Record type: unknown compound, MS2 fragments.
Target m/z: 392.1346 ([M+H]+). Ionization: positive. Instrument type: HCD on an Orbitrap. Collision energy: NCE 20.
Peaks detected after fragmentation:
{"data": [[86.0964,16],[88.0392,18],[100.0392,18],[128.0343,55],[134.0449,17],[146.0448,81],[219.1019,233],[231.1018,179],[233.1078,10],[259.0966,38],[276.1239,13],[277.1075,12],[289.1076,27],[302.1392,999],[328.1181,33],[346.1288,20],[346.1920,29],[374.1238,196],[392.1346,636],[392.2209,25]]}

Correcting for [M+H]+, the parent compound comes out at 392.1346 - 1.0073 = 391.1273 Da.
Tolerance 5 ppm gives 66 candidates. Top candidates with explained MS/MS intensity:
C11H23ClFN5O7 +0.8 ppm, 95%
C10H23FN5O8P +1.3 ppm, 98%
C19H21NO8 +1.6 ppm, 98%
Rather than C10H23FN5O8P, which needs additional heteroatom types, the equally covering C19H21NO8 is selected (+1.6 ppm, RDBE 10).
Explaining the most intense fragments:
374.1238 C19H20NO7+, loss of water (H2O)
302.1392 C17H20NO4+, loss of C2H2O4
231.1018 C14H15O3+, loss of C5H7NO5
219.1019 C13H15O3+, loss of C6H7NO5
146.0448 C5H8NO4+, loss of C14H14O4
Here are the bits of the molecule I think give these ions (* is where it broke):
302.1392 *CC(*)NC(=O)COc1ccc2c(CCC)cc(=O)oc2c1C
231.1018 *COc1ccc2c(CCC)cc(=O)oc2c1C
219.1019 *Oc1ccc2c(CCC)cc(=O)oc2c1C
Spectrum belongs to EiM07-16913 (C19H21NO8); structure given as CCCc1cc(=O)oc2c(C)c(OCC(=O)NC(CC(=O)O)C(=O)O)ccc12.
